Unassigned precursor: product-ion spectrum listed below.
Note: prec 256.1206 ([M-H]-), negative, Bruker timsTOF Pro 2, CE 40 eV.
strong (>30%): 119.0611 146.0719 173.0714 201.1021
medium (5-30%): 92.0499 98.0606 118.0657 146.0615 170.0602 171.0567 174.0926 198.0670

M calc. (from [M-H]-): 256.1206 + 1.0073 = 257.1279 Da
Candidates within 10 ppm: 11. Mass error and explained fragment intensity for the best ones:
C13H15N5O +0.8 ppm, 100%
C10H16FN5O2 -3.6 ppm, 75%
C11H20N3O2P -5.6 ppm, 64%
C8H15F4N5 +5.9 ppm, 57%
In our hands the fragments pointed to C13H15N5O: +0.8 ppm, RDBE 9.
My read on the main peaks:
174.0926 C11H12NO-, loss of C2H2N4
146.0615 C9H8NO-, loss of C4H6N4
118.0657 C8H8N-, loss of C5H6N4O
98.0606 C5H8NO-, loss of C8H6N4
92.0499 C6H6N-, loss of C7H8N4O
Confirmed: C1CCC1C(=O)Nc1ccc(Cc2nnn[nH]2)cc1 (C13H15N5O).
